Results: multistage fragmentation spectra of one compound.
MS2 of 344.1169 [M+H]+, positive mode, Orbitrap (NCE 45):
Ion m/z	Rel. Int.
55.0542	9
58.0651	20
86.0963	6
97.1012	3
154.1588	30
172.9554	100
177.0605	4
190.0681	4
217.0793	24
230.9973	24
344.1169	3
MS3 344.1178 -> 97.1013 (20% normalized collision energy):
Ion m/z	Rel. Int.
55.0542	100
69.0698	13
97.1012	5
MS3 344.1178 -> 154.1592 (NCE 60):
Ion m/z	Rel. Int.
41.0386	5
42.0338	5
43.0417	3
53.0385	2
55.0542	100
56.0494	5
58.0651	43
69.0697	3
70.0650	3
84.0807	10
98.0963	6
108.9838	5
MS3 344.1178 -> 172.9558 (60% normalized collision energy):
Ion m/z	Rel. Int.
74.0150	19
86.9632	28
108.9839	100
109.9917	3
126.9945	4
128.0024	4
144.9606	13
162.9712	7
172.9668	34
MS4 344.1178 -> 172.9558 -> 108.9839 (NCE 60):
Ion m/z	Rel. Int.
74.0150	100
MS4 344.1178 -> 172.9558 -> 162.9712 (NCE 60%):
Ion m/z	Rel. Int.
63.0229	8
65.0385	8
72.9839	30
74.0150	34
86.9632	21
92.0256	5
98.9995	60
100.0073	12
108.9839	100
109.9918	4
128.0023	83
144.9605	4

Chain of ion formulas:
C17H24Cl2NO2+ -(C10H11Cl2NO2)-> C7H13+
C17H24Cl2NO2+ -(C7H4Cl2O2)-> C10H20N+
C17H24Cl2NO2+ -(C10H21NO)-> C7H3Cl2O+ -(CHClO)-> C6H2Cl+
1. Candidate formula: C17H23Cl2NO2
2. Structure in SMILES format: CC(CN1C(C)CCCC1C)OC(=O)c1ccc(Cl)cc1Cl
